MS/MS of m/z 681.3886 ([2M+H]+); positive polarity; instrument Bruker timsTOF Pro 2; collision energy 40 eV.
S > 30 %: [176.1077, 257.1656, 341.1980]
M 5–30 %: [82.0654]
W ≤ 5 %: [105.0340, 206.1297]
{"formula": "C19H24N4O2", "smiles": "Cc1nnc(CN2C3CCC2CC(N(C)C(=O)c2ccccc2)C3)o1", "name": "N-methyl-N-{8-[(5-methyl-1,3,4-oxadiazol-2-yl)methyl]-8-azabicyclo[3.2.1]octan-3-yl}benzamide"}
